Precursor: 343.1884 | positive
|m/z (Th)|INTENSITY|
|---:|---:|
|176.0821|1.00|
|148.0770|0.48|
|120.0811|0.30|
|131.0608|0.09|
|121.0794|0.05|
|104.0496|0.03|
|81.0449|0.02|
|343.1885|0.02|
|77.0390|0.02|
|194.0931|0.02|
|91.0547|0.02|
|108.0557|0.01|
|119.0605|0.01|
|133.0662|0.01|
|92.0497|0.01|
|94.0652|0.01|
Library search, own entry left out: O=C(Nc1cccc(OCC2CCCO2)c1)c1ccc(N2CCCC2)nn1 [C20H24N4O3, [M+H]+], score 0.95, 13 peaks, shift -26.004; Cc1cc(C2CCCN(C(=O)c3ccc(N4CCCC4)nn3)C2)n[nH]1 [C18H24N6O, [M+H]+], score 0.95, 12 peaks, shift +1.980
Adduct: [M+H]+
Possible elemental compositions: C14H23FN6O3 (-1.3 ppm), C17H22N6O2 (+2.0 ppm), C15H27N4O3P (-2.8 ppm), C16H32ClFO2S (+4.6 ppm), C17H24F6 (+8.5 ppm); 47 CHNOPSFCl formulas within 10 ppm
Molecular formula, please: C17H22N6O2
Molecular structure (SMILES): Cc1nc(C2CCCN(C(=O)c3ccc(N4CCCC4)nn3)C2)no1
Instrument: Bruker timsTOF Pro 2
Energy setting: 40 eV
Collision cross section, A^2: 183.2
